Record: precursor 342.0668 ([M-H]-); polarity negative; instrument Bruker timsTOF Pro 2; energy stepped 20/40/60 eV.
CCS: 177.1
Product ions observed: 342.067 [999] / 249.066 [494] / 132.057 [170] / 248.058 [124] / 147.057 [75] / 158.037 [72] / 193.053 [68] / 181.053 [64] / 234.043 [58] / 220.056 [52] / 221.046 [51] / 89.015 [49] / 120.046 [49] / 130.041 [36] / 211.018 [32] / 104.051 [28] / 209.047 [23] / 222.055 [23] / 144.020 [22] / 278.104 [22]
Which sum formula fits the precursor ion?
C15H12N5O3S-
Assigned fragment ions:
211.018 C8H7N2O3S-; 147.057 C8H7N2O-; 132.057 C7H6N3-; 130.041 C7H4N3-; 89.015 C5HN2-
What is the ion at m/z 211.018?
C8H7N2O3S-
Molecular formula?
C15H13N5O3S
Unsaturation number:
12
Structure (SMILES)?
CCc1noc2ncc(S(=O)(=O)Nc3ccc4cn[nH]c4c3)cc12
